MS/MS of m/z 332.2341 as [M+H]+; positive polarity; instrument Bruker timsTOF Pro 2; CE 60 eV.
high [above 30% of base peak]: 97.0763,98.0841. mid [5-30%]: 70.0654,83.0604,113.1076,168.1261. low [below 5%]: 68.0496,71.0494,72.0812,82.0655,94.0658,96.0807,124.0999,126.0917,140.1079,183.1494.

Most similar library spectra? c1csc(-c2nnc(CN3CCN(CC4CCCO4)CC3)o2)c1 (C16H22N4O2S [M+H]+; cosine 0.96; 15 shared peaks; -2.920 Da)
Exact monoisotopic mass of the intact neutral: 331.2260
Deduce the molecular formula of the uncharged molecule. C19H29N3O2
Total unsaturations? 7
Proposed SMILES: Cc1ccccc1NC(=O)CCN1CCN(CC2CCCO2)CC1
